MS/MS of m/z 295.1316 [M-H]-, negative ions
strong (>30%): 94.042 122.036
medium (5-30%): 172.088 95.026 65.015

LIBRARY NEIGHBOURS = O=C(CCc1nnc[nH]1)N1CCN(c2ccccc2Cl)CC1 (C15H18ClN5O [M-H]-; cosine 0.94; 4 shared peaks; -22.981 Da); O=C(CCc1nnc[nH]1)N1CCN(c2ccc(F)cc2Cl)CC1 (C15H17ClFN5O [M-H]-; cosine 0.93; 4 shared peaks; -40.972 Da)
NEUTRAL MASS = 296.1386
CANDIDATE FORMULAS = C15H16N6O (+1.1 ppm), C14H29ClS2 (-3.5 ppm), C17H22F2S (-7.3 ppm), C9H21ClN6O3 (+8.5 ppm); 29 CHNOPSFCl formulas within 10 ppm
FORMULA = C15H16N6O
FRAGMENTS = 172.088 C10H10N3-; 122.036 C5H4N3O-; 95.026 C4H3N2O-; 94.042 C4H4N3-; 65.015 C3HN2-
GROUPS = amide, benzene ring, pyrazole
SMILES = Cc1ccccc1-n1nccc1NC(=O)CCc1nnc[nH]1
INSTRUMENT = Bruker timsTOF Pro 2
COLLISION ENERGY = 40 eV
CCS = 168.6
